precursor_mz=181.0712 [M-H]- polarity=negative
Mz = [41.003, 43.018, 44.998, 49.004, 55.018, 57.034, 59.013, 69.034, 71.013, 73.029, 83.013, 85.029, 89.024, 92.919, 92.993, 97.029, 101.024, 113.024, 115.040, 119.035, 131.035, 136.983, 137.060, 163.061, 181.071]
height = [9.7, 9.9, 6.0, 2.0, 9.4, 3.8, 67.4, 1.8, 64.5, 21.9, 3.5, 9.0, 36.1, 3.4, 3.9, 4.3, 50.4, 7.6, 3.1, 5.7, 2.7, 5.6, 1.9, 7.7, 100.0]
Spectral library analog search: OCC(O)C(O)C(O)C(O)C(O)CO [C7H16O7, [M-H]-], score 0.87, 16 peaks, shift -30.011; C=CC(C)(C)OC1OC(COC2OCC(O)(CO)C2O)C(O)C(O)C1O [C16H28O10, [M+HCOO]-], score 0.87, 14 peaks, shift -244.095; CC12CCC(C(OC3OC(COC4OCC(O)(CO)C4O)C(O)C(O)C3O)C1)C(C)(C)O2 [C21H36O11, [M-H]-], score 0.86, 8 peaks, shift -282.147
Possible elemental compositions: C5H9F3N4 (+3.0 ppm), C6H14O6 (-3.1 ppm), C7H15FO2S (+4.4 ppm)
Deduce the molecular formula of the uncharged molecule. C6H14O6
Is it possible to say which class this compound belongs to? Organic oxygen compounds > Organooxygen compounds > Carbohydrates and carbohydrate conjugates
NP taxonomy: Carbohydrates; Saccharides; Monosaccharides
SMILES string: C(O)(CO)C(O)C(O)C(O)CO
Which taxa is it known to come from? Theonella swinhoei, Aronia melanocarpa, Schefflera bodinieri, Escherichia coli and others
MS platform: Orbitrap ID-X
Collision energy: merged NCE 20/30/60
